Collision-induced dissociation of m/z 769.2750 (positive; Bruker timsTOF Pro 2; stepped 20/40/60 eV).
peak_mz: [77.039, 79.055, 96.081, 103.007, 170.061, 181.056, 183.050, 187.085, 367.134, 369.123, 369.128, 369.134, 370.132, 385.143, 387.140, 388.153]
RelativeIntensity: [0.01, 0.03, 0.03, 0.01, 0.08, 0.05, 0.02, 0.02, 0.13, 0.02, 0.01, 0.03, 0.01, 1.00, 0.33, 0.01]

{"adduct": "[2M+H]+", "neutral_mass": "384.1353", "formula": "C20H21ClN4O2", "smiles": "O=C(Cc1ccc2cccnc2c1)NC1CC(Cn2cc(Cl)cn2)CC1O", "name": "rac-N-[(1R,2R)-4-[(4-chloro-1H-pyrazol-1-yl)methyl]-2-hydroxycyclopentyl]-2-(quinolin-7-yl)acetamide"}
